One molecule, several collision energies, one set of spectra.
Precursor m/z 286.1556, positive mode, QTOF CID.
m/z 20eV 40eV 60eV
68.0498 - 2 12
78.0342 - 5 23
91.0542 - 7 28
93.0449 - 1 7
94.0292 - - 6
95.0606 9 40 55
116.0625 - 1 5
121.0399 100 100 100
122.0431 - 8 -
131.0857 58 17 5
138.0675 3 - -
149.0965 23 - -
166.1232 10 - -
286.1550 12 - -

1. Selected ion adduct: [M+H]+
2. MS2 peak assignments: 166.1232 C10H16NO+, 149.0965 C10H13O+, 131.0857 C10H11+, 121.0399 C6H5N2O+, 95.0606 C5H7N2+, 91.0542 C7H7+, 78.0342 C5H4N+, 68.0498 C4H6N+
3. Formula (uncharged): C16H19N3O2
4. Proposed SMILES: O=C(Nc1cccnc1)NC(CCCO)c1ccccc1
5. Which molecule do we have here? 1-(4-hydroxy-1-phenylbutyl)-3-(pyridin-3-yl)urea
